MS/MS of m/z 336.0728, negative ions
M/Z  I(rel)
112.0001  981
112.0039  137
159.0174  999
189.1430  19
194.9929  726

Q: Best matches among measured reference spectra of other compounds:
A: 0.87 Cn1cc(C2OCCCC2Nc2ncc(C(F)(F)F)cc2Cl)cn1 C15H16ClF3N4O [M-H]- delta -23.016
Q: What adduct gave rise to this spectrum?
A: [M-H]-
Q: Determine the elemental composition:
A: C13H15ClF3N3O2
Q: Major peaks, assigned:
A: 194.9929 C6H3ClF3N2-; 159.0174 C6H2F3N2-
Q: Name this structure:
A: 3-{[3-chloro-5-(trifluoromethyl)pyridin-2-yl]amino}-1-(morpholin-4-yl)propan-1-one
Q: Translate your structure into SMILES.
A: O=C(CCNc1ncc(C(F)(F)F)cc1Cl)N1CCOCC1
Q: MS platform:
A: Bruker timsTOF Pro 2
Q: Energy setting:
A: 60 eV
Q: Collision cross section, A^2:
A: 168.4
